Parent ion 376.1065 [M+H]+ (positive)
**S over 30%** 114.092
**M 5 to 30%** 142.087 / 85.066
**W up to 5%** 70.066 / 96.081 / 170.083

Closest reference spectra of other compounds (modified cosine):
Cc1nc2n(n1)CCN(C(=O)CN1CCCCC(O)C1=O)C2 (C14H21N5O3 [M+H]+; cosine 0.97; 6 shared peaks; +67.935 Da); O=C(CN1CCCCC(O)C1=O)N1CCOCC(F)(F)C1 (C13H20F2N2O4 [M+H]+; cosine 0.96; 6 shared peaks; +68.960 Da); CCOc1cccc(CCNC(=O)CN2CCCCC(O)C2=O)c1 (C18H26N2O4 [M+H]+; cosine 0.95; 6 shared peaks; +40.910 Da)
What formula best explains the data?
C18H18ClN3O4
2D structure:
Cc1cc(Cl)cc2cc(-c3noc(CN4CCCCC(O)C4=O)n3)oc12
Compound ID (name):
1-{[3-(5-chloro-7-methyl-1-benzofuran-2-yl)-1,2,4-oxadiazol-5-yl]methyl}-3-hydroxyazepan-2-one
Instrument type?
Bruker timsTOF Pro 2
Which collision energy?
40 eV
CCS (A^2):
196.8
